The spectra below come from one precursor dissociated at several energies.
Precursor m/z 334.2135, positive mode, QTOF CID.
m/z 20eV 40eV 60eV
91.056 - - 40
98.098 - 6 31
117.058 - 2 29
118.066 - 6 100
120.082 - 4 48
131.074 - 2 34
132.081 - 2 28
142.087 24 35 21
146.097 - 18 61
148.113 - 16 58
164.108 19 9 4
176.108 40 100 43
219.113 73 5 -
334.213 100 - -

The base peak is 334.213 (C18H28N3O3+) when the collision energy is low and 118.066 (C8H8N+) when it is high.
1. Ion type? [M+H]+
2. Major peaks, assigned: 219.113 C12H15N2O2+, 176.108 C11H14NO+, 164.108 C10H14NO+, 148.113 C10H14N+, 146.097 C10H12N+, 142.087 C7H12NO2+, 132.081 C9H10N+, 131.074 C9H9N+
3. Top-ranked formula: C18H27N3O3
4. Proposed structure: OCC1(C)CCCN1C(=O)NCc1ccccc1N1CCOCC1
